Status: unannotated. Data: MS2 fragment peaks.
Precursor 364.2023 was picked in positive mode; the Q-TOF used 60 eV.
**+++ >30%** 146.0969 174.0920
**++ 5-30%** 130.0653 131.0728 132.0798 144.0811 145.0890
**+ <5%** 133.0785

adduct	[M+H]+
formula	C22H25N3O2
smiles	CN1C(=O)CCc2cc(CNc3cccc(N4CCCCC4=O)c3)ccc21
